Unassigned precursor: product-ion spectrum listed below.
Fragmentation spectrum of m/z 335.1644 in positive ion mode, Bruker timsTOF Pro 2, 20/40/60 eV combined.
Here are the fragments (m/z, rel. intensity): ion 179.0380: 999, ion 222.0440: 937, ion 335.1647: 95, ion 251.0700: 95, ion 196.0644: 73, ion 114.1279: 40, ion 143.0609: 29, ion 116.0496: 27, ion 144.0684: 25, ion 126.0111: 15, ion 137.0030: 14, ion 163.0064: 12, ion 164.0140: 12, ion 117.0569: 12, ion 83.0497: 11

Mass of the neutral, [M+H]+ basis: 335.1644 - 1.0073 = 334.1571 Da
Formula: C17H23ClN4O, +3.2 ppm, RDBE 8 (one of 46 candidates at 10 ppm).
Major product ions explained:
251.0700 C11H12ClN4O+, loss of C6H12
222.0440 C10H9ClN3O+, loss of C7H15N
196.0644 C9H11ClN3+, loss of C8H13NO
179.0380 C9H8ClN2+, loss of C8H16N2O
114.1279 C7H16N+, loss of C10H8ClN3O
Product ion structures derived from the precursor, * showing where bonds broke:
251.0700 *CN(*)C(=O)NCc1nc2cccc(Cl)c2n1C
222.0440 *C(=O)NCc1nc2cccc(Cl)c2n1C
196.0644 *NCc1nc2cccc(Cl)c2n1C
179.0380 *Cc1nc2cccc(Cl)c2n1C
The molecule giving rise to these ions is C(=O)(NCc1nc2cccc(Cl)c2n1C)N1CC(C)(C)C1(C)C (C17H23ClN4O).
